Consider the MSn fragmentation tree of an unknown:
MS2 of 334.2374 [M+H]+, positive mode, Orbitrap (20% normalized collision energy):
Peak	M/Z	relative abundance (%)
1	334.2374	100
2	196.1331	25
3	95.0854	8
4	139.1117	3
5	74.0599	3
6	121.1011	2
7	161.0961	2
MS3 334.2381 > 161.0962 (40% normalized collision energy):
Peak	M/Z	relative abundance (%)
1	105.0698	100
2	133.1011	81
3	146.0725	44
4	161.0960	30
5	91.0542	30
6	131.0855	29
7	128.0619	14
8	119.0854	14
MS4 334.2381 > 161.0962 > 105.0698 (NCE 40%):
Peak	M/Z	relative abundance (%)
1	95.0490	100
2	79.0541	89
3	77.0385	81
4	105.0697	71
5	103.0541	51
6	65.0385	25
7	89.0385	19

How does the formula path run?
C20H32NO3+ -(C9H19NO2)-> C11H13O+ -(C3H4O)-> C8H9+
Question: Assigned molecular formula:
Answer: C20H31NO3
Question: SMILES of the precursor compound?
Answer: Cc1cccc(C)c1OCC(O)CNC1CCCC12CCOCC2
